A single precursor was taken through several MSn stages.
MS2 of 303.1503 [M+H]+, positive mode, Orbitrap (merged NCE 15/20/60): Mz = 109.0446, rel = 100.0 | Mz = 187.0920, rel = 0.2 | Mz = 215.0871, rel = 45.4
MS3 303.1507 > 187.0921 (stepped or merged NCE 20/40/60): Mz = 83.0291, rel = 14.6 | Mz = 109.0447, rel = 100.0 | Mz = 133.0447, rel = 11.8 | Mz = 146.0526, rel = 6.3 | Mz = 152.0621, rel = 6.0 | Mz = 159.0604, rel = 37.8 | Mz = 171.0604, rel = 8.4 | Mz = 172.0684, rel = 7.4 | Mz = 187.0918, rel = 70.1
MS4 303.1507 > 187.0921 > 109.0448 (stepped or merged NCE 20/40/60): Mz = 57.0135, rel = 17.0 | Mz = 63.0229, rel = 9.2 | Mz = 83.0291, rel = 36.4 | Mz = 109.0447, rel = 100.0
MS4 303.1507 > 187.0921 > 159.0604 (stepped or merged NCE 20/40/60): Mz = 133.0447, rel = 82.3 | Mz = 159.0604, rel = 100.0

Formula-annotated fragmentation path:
C17H20FN2O2+ -(C4H8N2O2)-> C13H12F+ -(C6H6)-> C7H6F+
C17H20FN2O2+ -(C4H8N2O2)-> C13H12F+ -(C2H4)-> C11H8F+
Candidate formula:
C17H19FN2O2
Report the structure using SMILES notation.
CC(NCc1ccc(OCc2ccccc2F)cc1)C(N)=O
Exam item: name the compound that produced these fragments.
Priralfinamide
